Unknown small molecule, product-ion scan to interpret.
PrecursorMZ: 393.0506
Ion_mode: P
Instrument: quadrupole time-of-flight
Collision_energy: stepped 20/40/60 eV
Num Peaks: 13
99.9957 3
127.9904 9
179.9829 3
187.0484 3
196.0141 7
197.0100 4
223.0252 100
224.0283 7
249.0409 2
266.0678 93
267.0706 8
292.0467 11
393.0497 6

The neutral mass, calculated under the [M+H]+ assumption, is 393.0506 - 1.0073 = 392.0433 Da.
Formula: C15H13Cl2F3N4O, +3.8 ppm, RDBE 9 (one of 238 candidates at 10 ppm).
Interpreting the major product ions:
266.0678 C10H12ClF3N3+, loss of C5H2ClNO
223.0252 C8H7ClF3N2+, loss of C7H7ClN2O
197.0100 C6H5ClF3N2+, loss of C9H9ClN2O
187.0484 C8H6F3N2+, loss of C7H8Cl2N2O
127.9904 C5H3ClNO+, loss of C10H11ClF3N3
Substructures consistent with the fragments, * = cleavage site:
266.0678 *N1CCN(c2ncc(C(F)(F)F)cc2Cl)CC1
197.0100 *N(*)c1ncc(C(F)(F)F)cc1Cl
127.9904 *C(=O)c1cc(Cl)c[nH]1
Thus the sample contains 1-(4-chloro-1H-pyrrole-2-carbonyl)-4-[3-chloro-5-(trifluoromethyl)pyridin-2-yl]piperazine (C15H13Cl2F3N4O), drawn as O=C(c1cc(Cl)c[nH]1)N1CCN(c2ncc(C(F)(F)F)cc2Cl)CC1.
